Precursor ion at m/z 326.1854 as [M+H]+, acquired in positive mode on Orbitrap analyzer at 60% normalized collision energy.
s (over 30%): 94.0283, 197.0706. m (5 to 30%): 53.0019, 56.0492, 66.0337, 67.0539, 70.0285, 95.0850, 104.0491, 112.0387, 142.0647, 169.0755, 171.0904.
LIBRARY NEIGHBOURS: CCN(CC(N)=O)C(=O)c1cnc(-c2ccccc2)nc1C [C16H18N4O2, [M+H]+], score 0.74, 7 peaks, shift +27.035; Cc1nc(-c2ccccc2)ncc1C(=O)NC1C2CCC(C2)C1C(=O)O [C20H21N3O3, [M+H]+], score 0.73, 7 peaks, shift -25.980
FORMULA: C19H23N3O2
FRAGMENTS: 197.0706 C12H9N2O+; 171.0904 C11H11N2+; 169.0755 C11H9N2+; 104.0491 C7H6N+; 95.0850 C7H11+; 67.0539 C5H7+; 56.0492 C3H6N+; 53.0019 C3HO+
GROUPS: amide, alcohol, benzene ring, pyrimidine
SMILES: Cc1nc(-c2ccccc2)ncc1C(=O)NC1CCC(CO)CC1
